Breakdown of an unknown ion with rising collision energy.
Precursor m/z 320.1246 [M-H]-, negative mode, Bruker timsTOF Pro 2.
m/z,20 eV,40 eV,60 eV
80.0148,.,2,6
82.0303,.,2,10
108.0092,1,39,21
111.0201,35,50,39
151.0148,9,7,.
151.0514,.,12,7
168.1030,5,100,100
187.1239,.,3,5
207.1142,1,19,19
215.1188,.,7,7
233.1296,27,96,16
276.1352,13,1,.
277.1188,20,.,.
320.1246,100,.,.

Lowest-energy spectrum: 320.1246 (C15H18N3O5-) on top. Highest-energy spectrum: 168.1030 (C9H14NO2-) on top.
{"fragments": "276.1352 C14H18N3O3-; 168.1030 C9H14NO2-; 111.0201 C4H3N2O2-; 108.0092 C5H2NO2-", "formula": "C15H19N3O5", "name": "1-[2-(2,4-dioxo-1,2,3,4-tetrahydropyrimidin-1-yl)acetyl]-octahydro-1H-indole-2-carboxylic acid", "smiles": "C1CCC2C(C1)CC(C(=O)O)N2C(=O)Cn1ccc(=O)[nH]c1=O"}
